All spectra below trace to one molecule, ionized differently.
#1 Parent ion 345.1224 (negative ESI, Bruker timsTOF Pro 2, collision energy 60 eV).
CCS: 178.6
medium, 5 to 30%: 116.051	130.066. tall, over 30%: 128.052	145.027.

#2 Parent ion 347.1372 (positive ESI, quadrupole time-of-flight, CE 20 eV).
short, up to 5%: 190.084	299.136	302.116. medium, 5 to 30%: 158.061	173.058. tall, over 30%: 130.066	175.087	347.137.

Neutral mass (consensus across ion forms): 346.1297 from 345.1224 as [M-H]-; 346.1299 from 347.1372 as [M+H]+
Question: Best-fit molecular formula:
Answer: C19H17F3N2O
Question: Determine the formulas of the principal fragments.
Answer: from the [M-H]- precursor, 145.027 C7H4F3-, 130.066 C9H8N-, 116.051 C8H6N-
Question: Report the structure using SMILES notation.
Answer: CC(NC(=O)Cc1c[nH]c2ccccc12)c1ccc(C(F)(F)F)cc1
Question: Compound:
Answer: 2-(1H-indol-3-yl)-N-[(1S)-1-[4-(trifluoromethyl)phenyl]ethyl]acetamide
